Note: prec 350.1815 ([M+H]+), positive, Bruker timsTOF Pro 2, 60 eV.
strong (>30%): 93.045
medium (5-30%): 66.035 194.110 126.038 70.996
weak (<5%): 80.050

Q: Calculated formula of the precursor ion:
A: C17H25FN5S+
Q: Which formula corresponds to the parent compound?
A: C17H24FN5S
Q: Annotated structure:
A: CCc1nc(CN(C)CC2CC(F)CN2Cc2cncnc2)cs1
